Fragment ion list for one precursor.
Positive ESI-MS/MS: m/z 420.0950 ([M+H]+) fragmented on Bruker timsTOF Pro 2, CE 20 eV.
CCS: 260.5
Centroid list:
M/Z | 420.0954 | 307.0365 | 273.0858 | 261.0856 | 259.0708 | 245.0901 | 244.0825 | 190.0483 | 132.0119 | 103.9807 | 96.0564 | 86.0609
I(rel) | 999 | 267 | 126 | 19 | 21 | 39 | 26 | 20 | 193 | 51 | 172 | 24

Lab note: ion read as [M+H]+, so M = 420.0950 - 1.0073 = 419.0877 Da.
10 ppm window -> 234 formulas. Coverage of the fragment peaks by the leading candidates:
C15H16F3N5O4S +0.5 ppm, 100%
C21H17N5OS2 +0.6 ppm, 100%
C18H18N3O7P -1.2 ppm, 100%
In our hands C15H16F3N5O4S and C21H17N5OS2 covered the product ions equally; we went with C15H16F3N5O4S (+0.5 ppm, RDBE 9).
Observed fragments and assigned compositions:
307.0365 C11H10F3N2O3S+, loss of C4H7N3O
103.9807 C2H2NO2S+, loss of C13H15F3N4O2
Candidate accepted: CCn1nncc1S(=O)(=O)NC1CCN(c2cccc(OC(F)(F)F)c2)C1=O, C15H16F3N5O4S.
